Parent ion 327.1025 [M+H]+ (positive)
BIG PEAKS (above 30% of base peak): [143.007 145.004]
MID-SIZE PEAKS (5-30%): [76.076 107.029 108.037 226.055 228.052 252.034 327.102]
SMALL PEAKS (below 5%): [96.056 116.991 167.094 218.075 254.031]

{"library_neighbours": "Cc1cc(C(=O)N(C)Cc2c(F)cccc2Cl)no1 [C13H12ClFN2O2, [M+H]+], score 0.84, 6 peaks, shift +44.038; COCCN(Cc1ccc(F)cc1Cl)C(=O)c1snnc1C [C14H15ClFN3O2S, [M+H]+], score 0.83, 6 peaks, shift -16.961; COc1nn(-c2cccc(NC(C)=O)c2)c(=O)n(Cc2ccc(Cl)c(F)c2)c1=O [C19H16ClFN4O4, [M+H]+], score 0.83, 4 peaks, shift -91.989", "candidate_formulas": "C9H13F3N6O4 (+0.6 ppm), C14H16ClFN4O2 (+2.0 ppm), C7H18F3N4O5P (-4.5 ppm), C11H17ClF6N2 (-9.9 ppm); 73 CHNOPSFCl formulas within 10 ppm", "formula": "C14H16ClFN4O2", "fragments": "252.034 C11H8ClFN3O+; 226.055 C10H10ClFN3+; 143.007 C7H5ClF+; 108.037 C7H5F+; 107.029 C7H4F+; 96.056 C4H6N3+; 76.076 C3H10NO+", "rdbe": "8", "smiles": "CC(CO)NC(=O)Nc1ccnn1Cc1ccc(Cl)c(F)c1", "instrument": "Bruker timsTOF Pro 2", "collision_energy": "20/40/60 eV combined", "ccs": "176.3"}
